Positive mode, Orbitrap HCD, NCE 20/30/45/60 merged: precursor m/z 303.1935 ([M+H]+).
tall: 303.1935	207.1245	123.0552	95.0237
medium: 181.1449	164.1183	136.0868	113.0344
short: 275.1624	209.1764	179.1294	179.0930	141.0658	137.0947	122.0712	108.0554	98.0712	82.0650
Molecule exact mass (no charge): 302.1855
Write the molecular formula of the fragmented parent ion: C15H23N6O+
Peak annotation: 207.1245 C10H15N4O+, 181.1449 C9H17N4+, 136.0868 C7H10N3+, 123.0552 C6H7N2O+, 95.0237 C4H3N2O+
Formula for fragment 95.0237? C4H3N2O+
The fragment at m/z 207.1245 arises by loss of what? C5H8N2
Best-fit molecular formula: C15H22N6O
What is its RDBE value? 8
Functional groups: amide, piperidine, pyrazole
What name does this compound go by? 1-(1-ETHYL-1H-PYRAZOLE-5-CARBONYL)-4-(4-ETHYL-4H-1,2,4-TRIAZOL-3-YL)PIPERIDINE
Give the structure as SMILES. CCn1cnnc1C1CCN(C(=O)c2ccnn2CC)CC1
